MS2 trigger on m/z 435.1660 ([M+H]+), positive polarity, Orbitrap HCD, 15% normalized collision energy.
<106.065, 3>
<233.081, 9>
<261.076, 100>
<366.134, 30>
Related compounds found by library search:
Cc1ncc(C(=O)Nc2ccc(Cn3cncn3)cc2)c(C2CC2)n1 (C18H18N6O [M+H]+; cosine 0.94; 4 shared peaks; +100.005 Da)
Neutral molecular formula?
C23H22N4O5
Identify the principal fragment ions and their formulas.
366.134 C21H20NO5+; 261.076 C14H13O5+; 233.081 C13H13O4+
Translate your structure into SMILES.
COc1cc(OC)c2c(C)c(CC(=O)Nc3ccc(Cn4cncn4)cc3)c(=O)oc2c1
